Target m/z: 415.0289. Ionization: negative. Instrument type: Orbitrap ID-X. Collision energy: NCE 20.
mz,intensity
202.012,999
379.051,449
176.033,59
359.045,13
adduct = [M+Cl]-
candidate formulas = C15H10F6N2O3 (-0.2 ppm), C9H21ClN4O6S2 (+1.0 ppm), C13H20Cl2F2O6 (-2.6 ppm); 97 CHNOPSFCl formulas within 5 ppm
formula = C15H10F6N2O3
precursor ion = C15H10ClF6N2O3-
smiles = O=C(Nc1cc(C(F)(F)F)ccc1O)Nc1cc(C(F)(F)F)ccc1O
